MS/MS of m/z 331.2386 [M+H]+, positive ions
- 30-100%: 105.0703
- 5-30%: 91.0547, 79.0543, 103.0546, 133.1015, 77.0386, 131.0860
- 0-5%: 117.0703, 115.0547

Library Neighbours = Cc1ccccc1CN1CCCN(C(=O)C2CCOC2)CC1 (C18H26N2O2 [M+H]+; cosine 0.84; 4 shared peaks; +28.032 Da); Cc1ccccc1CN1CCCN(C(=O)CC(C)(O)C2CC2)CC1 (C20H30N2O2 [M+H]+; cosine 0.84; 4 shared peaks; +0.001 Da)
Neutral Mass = 330.2307
Formula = C20H30N2O2
Fragments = 105.0703 C8H9+, 91.0547 C7H7+, 79.0543 C6H7+
Diagnostic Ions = 91.0547 = benzyl/tropylium; 77.0386 = phenyl
Smiles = C1(C2CCN(CCc3ccccc3CC)CC2)OCCC1C(N)=O
Name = (2R,3S)-2-{1-[2-(2-ethylphenyl)ethyl]piperidin-4-yl}oxolane-3-carboxamide
Instrument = Bruker timsTOF Pro 2
Collision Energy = 60 eV
Ccs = 180.6
